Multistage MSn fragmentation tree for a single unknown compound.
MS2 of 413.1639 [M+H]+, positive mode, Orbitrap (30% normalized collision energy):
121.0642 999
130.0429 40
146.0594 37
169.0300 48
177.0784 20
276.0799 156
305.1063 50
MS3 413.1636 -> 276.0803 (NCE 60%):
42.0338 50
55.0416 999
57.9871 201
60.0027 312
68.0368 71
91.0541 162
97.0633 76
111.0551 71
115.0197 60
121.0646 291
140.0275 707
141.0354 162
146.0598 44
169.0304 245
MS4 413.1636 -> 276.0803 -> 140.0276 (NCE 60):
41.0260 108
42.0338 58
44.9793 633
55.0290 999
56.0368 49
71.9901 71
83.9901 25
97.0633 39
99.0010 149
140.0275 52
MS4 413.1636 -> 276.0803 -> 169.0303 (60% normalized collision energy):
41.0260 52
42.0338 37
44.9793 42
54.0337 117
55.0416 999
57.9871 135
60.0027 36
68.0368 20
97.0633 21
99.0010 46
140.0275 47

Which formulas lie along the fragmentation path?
C21H25N4O3S+ -(C8H11NO)-> C13H14N3O2S+ -(C8H8O2)-> C5H6N3S+
C21H25N4O3S+ -(C8H11NO)-> C13H14N3O2S+ -(C7H7O)-> C6H7N3OS+
Formula	C21H24N4O3S
Smiles	COc1ccc(CNC(=O)CSc2nnc(COc3ccccc3C)n2C)cc1
